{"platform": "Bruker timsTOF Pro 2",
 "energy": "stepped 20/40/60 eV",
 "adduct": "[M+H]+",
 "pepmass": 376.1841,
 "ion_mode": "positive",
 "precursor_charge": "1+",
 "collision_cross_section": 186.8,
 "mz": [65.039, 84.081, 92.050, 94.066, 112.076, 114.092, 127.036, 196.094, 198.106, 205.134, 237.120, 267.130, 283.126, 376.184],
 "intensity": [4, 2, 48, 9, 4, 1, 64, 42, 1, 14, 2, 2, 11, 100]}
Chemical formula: C20H23F2N3O2
Resolved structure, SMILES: O=C1C(N(CCO)Cc2cccnc2)CCCN1Cc1ccc(F)cc1F
